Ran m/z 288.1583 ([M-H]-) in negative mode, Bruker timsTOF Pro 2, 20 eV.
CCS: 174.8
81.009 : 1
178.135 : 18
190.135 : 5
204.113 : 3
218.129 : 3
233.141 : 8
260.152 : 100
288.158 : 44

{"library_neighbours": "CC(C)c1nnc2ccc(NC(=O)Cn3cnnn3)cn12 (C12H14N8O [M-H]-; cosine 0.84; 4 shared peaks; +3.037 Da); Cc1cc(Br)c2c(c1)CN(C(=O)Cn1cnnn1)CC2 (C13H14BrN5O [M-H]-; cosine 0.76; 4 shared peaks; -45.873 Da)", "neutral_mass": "289.1651", "formula": "C13H19N7O", "fragments": "204.113 C11H14N3O-; 190.135 C11H16N3-; 178.135 C10H16N3-", "smiles": "O=C(Cn1cnnn1)Nc1cc(C2CCCCCC2)[nH]n1"}
